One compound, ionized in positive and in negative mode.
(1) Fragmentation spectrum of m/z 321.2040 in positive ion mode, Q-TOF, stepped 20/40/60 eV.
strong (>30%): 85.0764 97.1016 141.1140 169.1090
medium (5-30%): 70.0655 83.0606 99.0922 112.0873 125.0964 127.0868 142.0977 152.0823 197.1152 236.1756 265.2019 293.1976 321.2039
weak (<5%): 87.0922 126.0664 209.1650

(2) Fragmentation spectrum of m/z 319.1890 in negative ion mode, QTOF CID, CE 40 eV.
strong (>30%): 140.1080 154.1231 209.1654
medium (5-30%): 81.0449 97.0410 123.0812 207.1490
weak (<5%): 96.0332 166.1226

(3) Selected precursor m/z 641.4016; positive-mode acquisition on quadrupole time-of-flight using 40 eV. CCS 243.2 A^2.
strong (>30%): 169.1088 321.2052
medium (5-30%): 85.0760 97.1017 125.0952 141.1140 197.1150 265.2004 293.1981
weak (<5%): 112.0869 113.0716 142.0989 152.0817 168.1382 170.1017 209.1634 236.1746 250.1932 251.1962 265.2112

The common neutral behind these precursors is 320.1967 from 321.2040 as [M+H]+, 320.1963 from 319.1890 as [M-H]-, 320.1972 from 641.4016 as [2M+H]+.
Elemental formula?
C15H24N6O2
Main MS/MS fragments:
from the [M-H]- precursor, 209.1654 C12H21N2O-, 207.1490 C12H19N2O-, 154.1231 C9H16NO-, 140.1080 C8H14NO-, 123.0812 C8H11O-
Structure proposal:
O=C(CC1CCCCC1)N1CCN(C(=O)Cn2cnnn2)CC1
